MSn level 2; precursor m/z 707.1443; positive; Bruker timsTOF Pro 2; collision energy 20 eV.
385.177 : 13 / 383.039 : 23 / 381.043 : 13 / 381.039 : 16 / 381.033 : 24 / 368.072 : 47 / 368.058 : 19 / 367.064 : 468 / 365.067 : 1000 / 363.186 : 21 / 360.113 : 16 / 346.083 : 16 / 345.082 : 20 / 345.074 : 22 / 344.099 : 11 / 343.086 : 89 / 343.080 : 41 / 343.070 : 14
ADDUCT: [2M+Na]+
FORMULA: C18H15ClN2O3
